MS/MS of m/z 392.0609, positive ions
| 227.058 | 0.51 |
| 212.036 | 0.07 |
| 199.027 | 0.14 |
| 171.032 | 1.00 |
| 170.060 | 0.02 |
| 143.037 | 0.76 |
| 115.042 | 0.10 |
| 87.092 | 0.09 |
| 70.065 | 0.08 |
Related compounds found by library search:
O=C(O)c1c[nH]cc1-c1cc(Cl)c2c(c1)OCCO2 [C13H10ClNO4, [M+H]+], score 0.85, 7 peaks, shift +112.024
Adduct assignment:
[M+H]+
Molecule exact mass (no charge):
391.0532
Identify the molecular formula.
C17H18BrN3O3
Formula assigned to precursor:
C17H19BrN3O3+
Assign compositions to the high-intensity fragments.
143.037 C9H5NO+, 87.092 C4H11N2+, 70.065 C4H8N+
Write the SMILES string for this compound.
NC1CCN(C(=O)c2c[nH]cc2-c2cc(Br)c3c(c2)OCCO3)C1
MS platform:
Bruker timsTOF Pro 2
Collision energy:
60 eV
Collision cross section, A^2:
184.8
